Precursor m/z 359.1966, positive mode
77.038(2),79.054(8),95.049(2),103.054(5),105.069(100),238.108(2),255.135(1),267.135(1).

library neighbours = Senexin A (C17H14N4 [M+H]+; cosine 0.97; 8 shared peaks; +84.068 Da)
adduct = [M+H]+
candidate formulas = C16H30F3O3P (+2.4 ppm), C14H32Cl2N4O2 (-2.5 ppm), C21H22N6 (-3.5 ppm), C18H31O5P (-4.4 ppm), C10H28Cl2N10 (+5.0 ppm); 28 CHNOPSFCl formulas within 5 ppm
formula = C21H22N6
fragments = 105.069 C8H9+; 103.054 C8H7+; 79.054 C6H7+
groups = aniline nitrogen; benzene ring; pyrazole; pyrimidine
smiles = Cc1ccc(CNc2nc(Nc3ccc(C)cc3)c3cnn(C)c3n2)cc1
instrument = Orbitrap ID-X
collision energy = NCE 60%
